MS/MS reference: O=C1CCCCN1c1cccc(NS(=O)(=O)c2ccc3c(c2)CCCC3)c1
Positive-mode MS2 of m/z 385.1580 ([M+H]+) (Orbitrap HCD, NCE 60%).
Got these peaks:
55.0542   6 C4H7+
82.0650   17 C5H8N+
119.0729   15 C8H9N+
121.0760   26 C7H9N2+
133.0760   27 C8H9N2+
134.0838   100 C8H10N2+
147.0916   18 C9H11N2+
161.1073   37 C10H13N2+
162.1151   36 C10H14N2+
189.1023   38 C11H13N2O+
190.1101   30 C11H14N2O+
319.1803   7
